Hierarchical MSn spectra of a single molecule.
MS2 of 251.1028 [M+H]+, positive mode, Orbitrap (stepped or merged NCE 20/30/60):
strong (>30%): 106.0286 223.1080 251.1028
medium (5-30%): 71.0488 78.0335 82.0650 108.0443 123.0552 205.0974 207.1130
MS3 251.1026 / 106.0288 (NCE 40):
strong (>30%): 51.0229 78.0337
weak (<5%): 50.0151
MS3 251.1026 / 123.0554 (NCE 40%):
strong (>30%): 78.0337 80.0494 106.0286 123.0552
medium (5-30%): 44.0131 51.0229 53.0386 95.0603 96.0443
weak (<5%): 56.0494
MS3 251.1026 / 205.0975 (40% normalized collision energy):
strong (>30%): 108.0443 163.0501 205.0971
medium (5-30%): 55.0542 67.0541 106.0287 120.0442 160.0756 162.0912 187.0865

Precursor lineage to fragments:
C12H15N2O4+, minus C6H11NO3 gives C6H4NO+
C12H15N2O4+, minus C6H8O3 gives C6H7N2O+
C12H15N2O4+, minus CH2O2 gives C11H13N2O2+
Q: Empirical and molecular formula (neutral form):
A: C12H14N2O4
Q: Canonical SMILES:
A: O=C(NCC1CCCO1)c1ccnc(C(=O)O)c1
